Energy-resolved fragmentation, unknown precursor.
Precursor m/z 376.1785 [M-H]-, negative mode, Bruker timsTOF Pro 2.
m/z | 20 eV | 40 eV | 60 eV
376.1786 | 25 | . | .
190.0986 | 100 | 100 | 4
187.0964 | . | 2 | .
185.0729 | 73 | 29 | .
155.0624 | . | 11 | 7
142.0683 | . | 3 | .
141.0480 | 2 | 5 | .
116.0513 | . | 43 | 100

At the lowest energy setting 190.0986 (C10H12N3O-) is the base peak; at the highest, 116.0513 (C8H6N-) is.
MS2 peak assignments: 190.0986 C10H12N3O-, 185.0729 C11H9N2O-, 155.0624 C10H7N2-, 116.0513 C8H6N-. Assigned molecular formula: C21H23N5O2. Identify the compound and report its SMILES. O=C(c1cc2ccccc2[nH]1)N1CCOC(c2ccnc(N3CCCC3)n2)C1. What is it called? 2-{2-[2-(pyrrolidin-1-yl)pyrimidin-4-yl]morpholine-4-carbonyl}-1H-indole.
